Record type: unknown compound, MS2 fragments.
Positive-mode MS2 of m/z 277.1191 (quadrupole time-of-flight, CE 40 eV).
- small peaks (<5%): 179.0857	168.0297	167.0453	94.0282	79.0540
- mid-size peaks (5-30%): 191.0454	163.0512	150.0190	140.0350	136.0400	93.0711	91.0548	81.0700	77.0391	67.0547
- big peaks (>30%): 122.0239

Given [M+H]+, one obtains M = 277.1191 - 1.0073 = 276.1118 Da.
25 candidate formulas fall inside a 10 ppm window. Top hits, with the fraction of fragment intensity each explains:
C14H16N2O4 +3.0 ppm, 95%
C9H17ClN6O2 +6.1 ppm, 57%
C8H17N6O3P +6.7 ppm, 81%
Assigned: C14H16N2O4; ppm error +3.0; rings + double bonds 8.
Interpretation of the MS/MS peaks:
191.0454 C9H7N2O3+, loss of C5H10O
163.0512 C8H7N2O2+, loss of C6H10O2
150.0190 C7H4NO3+, loss of C7H13NO
136.0400 C7H6NO2+, loss of C7H11NO2
122.0239 C6H4NO2+, loss of C8H13NO2
93.0711 C7H9+, loss of C7H8N2O4
91.0548 C7H7+, loss of C7H10N2O4
81.0700 C6H9+, loss of C8H8N2O4
77.0391 C6H5+, loss of C8H12N2O4
Which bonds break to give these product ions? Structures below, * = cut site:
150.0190 *C(=O)c1ccc(C(=O)O)cn1
136.0400 *C(=O)c1ccc(C(*)=O)nc1
122.0239 *c1ccc(C(=O)O)cn1
Formula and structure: C14H16N2O4; c1nc(C(=O)NC2COC3(CCC3)C2)ccc1C(=O)O
